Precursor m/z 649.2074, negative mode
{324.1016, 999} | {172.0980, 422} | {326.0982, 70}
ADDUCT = [2M-H]-
FORMULA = C16H20ClNO4
SMILES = O=C(Cc1ccccc1Cl)NCC(C(=O)O)C1CCOCC1
INSTRUMENT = Bruker timsTOF Pro 2
COLLISION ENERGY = 20/40/60 eV combined
CCS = 244.5
